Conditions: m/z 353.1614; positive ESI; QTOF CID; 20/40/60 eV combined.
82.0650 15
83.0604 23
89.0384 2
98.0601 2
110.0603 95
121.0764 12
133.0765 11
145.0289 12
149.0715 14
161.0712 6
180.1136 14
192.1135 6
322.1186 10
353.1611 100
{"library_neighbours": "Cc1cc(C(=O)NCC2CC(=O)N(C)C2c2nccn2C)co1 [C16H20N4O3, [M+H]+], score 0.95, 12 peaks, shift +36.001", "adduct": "[M+H]+", "candidate_formulas": "C19H20N4O3 (+1.7 ppm), C19H28O2S2 (+3.0 ppm), C19H20F4N2 (-6.1 ppm); 60 CHNOPSFCl formulas within 10 ppm", "formula": "C19H20N4O3", "fragments": "180.1136 C9H14N3O+, 149.0715 C8H9N2O+, 145.0289 C9H5O2+, 133.0765 C8H9N2+, 121.0764 C7H9N2+, 110.0603 C6H8NO+, 83.0604 C4H7N2+, 82.0650 C5H8N+", "rdbe": "12", "groups": "amide; lactam; benzene ring; furan; imidazole", "smiles": "Cn1ccnc1C1C(CNC(=O)c2cc3ccccc3o2)CC(=O)N1C"}
